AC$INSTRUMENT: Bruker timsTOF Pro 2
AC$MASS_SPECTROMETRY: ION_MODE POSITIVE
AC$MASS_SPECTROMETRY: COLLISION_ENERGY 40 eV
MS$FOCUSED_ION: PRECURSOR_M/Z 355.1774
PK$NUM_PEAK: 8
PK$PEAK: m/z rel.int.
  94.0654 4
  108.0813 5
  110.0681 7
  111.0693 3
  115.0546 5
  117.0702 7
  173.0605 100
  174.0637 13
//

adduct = [M+H]+
formula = C19H22N4O3
smiles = c1cc(C)c2oc(C(=O)N3CC(OC)C(c4cn(C)nn4)C3)c(C)c2c1
